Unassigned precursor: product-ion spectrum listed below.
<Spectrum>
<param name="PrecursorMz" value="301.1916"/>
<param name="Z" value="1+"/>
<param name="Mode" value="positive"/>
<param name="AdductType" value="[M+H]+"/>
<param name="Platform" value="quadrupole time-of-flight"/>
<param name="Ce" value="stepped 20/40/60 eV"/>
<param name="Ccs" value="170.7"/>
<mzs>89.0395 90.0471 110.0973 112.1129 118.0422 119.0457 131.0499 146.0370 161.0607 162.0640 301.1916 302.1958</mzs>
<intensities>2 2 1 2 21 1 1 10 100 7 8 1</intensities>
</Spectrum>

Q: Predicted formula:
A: C18H24N2O2
Q: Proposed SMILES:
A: COc1ccc2oc(CNCC3CCN(C4CC4)C3)cc2c1
